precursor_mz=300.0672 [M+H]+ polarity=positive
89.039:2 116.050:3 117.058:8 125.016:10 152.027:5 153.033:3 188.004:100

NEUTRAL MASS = 299.0592
CANDIDATE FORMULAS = C10H14N5O2PS (-2.2 ppm), C13H15Cl2N3O (+2.4 ppm), C9H19ClN3O2PS (-8.3 ppm); 53 CHNOPSFCl formulas within 10 ppm
FORMULA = C13H15Cl2N3O
DIAGNOSTIC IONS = 125.016 = chlorobenzyl
GROUPS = aniline nitrogen; benzene ring; aryl chloride
SMILES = c1(NCc2nc(C(C)C)no2)c(Cl)ccc(C)c1Cl
INSTRUMENT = Bruker timsTOF Pro 2
COLLISION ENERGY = 40 eV
CCS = 165.3
